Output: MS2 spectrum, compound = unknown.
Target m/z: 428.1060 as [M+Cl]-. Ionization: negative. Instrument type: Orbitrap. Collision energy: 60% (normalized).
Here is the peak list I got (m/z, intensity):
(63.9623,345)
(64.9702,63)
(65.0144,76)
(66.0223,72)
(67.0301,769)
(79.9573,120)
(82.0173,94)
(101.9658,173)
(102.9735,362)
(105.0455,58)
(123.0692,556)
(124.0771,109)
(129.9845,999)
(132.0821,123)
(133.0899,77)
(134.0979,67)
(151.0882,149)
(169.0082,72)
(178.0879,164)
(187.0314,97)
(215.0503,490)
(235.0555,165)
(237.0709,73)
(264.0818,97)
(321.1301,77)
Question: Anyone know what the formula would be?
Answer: C18H23N3O5S
Question: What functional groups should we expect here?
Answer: carboxylic acid; aniline nitrogen; sulfonamide; benzene ring; pyrazole
Question: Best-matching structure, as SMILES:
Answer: CN(c1cccc(CCC(=O)O)c1)S(=O)(=O)c1cnn(C2CCOCC2)c1
